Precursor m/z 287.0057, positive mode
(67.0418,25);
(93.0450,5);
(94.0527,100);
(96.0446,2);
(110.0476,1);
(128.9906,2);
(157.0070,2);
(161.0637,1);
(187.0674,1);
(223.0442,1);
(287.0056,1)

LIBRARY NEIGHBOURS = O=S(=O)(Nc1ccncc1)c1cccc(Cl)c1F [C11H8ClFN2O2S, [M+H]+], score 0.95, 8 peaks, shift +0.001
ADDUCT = [M+H]+
NEUTRAL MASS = 285.9979
CANDIDATE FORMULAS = C11H8ClFN2O2S (+1.8 ppm), C8H9ClF2N2O3S (-2.2 ppm), C9H7FN4O2S2 (-3.6 ppm), C9H10ClF2O4P (+3.8 ppm), C10H11N2O2PS2 (-5.4 ppm); 61 CHNOPSFCl formulas within 10 ppm
FORMULA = C11H8ClFN2O2S
PRECURSOR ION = C11H9ClFN2O2S+
GROUPS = sulfonamide; benzene ring; pyridine; aryl fluoride; aryl chloride
SMILES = O=S(=O)(Nc1ccncc1)c1c(F)cccc1Cl
INSTRUMENT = Bruker timsTOF Pro 2
COLLISION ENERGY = 40 eV
CCS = 157.6
